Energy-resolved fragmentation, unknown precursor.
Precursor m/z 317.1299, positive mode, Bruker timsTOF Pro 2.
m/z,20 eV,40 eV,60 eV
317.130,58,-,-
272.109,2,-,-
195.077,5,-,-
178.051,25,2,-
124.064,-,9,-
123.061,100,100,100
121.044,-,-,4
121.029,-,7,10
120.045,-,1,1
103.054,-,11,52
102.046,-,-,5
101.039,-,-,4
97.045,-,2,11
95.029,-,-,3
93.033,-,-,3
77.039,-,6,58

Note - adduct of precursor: [M+H]+. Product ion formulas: 178.051 C9H8NO3+, 123.061 C8H8F+, 121.029 C7H5O2+, 103.054 C8H7+, 97.045 C6H6F+, 77.039 C6H5+. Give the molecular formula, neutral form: C17H17FN2O3. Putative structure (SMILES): Cc1ccc(CNC(=O)c2ccc(OCC(N)=O)cc2)cc1F.
